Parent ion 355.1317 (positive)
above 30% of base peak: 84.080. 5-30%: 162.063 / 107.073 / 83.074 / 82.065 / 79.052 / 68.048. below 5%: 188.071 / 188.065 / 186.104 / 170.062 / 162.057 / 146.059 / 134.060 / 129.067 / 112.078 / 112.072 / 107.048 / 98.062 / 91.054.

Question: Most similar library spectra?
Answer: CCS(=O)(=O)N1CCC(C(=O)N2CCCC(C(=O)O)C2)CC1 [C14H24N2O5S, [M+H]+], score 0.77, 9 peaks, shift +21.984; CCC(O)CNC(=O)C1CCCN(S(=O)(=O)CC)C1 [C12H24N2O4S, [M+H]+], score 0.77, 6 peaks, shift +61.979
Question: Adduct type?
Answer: [M+H]+
Question: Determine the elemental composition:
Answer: C16H22N2O5S
Question: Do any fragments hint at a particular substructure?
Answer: 84.080 = tetrahydropyridinium (piperidine type)
Question: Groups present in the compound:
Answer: ester; amide; methoxy; sulfonamide; benzene ring; piperidine
Question: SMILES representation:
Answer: COC(=O)c1cccc(NC(=O)C2CCN(S(C)(=O)=O)CC2)c1C
Question: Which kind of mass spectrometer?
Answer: Bruker timsTOF Pro 2
Question: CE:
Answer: 60 eV
Question: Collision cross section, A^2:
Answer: 181.9
